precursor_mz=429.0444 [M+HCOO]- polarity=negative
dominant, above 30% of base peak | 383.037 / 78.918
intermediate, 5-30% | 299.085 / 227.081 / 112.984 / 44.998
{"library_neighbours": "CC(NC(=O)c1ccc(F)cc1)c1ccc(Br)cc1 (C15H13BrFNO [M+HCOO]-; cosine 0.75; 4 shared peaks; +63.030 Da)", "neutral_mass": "384.0473", "formula": "C19H17BrN2O2", "precursor_ion": "C20H18BrN2O4-", "fragments": "383.037 C19H16BrN2O2-; 227.081 C13H11N2O2-; 78.918 Br-", "smiles": "O=C(Nc1cc2c3c(c1)CCC(=O)N3CCC2)c1ccccc1Br", "instrument": "Orbitrap ID-X", "collision_energy": "NCE 30%"}
